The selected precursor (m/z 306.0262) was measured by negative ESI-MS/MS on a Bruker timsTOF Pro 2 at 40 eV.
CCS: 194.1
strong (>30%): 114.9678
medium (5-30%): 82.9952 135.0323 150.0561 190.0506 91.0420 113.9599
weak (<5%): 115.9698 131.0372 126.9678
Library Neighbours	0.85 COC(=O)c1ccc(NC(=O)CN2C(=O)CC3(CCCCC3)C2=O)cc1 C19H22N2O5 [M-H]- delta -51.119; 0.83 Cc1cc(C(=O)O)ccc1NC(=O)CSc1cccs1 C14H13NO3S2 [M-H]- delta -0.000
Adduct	[M-H]-
Neutral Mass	307.0337
Candidate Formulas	C14H13NO3S2 (-0.7 ppm), C9H14ClF3NO3P (-5.6 ppm), C7H2F5N9 (-6.0 ppm), C10H14Cl2F3NO2 (-6.2 ppm), C14H10FNO4S (+6.6 ppm); 65 CHNOPSFCl formulas within 10 ppm
Formula	C14H13NO3S2
Smiles	COC(=O)c1ccc(NC(=O)CSc2cccs2)cc1
